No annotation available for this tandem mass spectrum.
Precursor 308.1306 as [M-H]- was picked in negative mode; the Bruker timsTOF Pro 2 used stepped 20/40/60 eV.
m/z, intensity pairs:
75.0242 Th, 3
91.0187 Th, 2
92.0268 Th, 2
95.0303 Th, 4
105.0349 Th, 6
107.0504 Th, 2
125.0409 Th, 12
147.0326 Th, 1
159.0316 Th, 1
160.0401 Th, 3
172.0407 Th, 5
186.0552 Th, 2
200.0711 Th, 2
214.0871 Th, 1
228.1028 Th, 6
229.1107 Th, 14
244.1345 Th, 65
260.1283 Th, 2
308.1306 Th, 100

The [M-H]- assignment implies a neutral mass of 308.1306 + 1.0073 = 309.1379 Da.
Of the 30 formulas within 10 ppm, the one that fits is C16H20FNO4 (+0.8 ppm, RDBE 7).
Sub-formulas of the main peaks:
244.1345 C15H18NO2-, loss of CHFO2
229.1107 C14H15NO2-, loss of C2H4FO2
228.1028 C14H14NO2-, loss of C2H5FO2
172.0407 C10H6NO2-, loss of C6H13FO2
125.0409 C7H6FO-, loss of C9H13NO3
105.0349 C7H5O-, loss of C9H14FNO3
95.0303 C6H4F-, loss of C10H15NO4
In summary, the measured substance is O(C)c1cccc(C(=O)NC2(C(=O)O)CCC(C)CC2)c1F, of composition C16H20FNO4.
